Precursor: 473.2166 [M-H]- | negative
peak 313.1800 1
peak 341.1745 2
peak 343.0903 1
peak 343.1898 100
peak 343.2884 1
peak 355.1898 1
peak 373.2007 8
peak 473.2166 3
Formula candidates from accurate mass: C30H32ClFN2 (+0.2 ppm), C26H34O8 (-3.1 ppm), C14H32ClF5N8O2 (-3.8 ppm); 101 CHNOPSFCl formulas within 5 ppm. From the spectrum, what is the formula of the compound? C26H34O8. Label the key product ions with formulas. 373.2007 C22H29O5-; 343.1898 C21H27O4-. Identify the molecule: Methylprednisolone hemisuccinate. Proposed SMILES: CC1CC2C(C(O)CC3(C)C2CCC3(O)C(=O)COC(=O)CCC(=O)O)C2(C)C=CC(=O)C=C12. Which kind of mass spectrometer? Orbitrap ID-X. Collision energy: NCE 15%.
